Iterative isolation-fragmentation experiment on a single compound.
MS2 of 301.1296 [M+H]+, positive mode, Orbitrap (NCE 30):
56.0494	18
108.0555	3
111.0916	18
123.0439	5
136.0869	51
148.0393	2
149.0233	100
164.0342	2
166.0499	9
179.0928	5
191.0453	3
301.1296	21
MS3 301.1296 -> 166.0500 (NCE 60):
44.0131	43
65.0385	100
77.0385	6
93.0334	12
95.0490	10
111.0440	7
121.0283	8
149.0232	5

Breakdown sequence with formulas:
C15H17N4O3+ -(C7H9N3)-> C8H8NO3+
Question: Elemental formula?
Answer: C15H16N4O3
Question: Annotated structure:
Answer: O1COc2ccc(C(=O)NN=Cc3cn(CC)nc3C)cc21
